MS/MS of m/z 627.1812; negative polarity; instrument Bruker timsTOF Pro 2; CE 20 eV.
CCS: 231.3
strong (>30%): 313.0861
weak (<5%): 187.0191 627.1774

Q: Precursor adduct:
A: [2M-H]-
Q: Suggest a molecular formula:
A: C13H18N2O5S
